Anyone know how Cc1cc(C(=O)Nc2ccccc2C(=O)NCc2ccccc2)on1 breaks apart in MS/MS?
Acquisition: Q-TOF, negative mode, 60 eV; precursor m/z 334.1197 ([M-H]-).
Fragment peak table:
m/z 118.029 100 "C7H4NO-"; 92.050 78 "C6H6N-"; 233.071 73 "C15H9N2O-"; 145.040 41 "C8H5N2O-"; 251.086 15; 81.046 14 "C4H5N2-"; 159.055 13 "C9H7N2O-"; 158.047 12 "C9H6N2O-"; 77.041 12 "C6H5-"; 116.039 10 "C7H4N2-"; 130.068 10; 90.034 8 "C6H4N-"; 157.041 7 "C9H5N2O-"; 117.047 6 "C7H5N2-"; 116.044 5; 198.068 5 "C11H8N3O-"
Collision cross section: 180.4
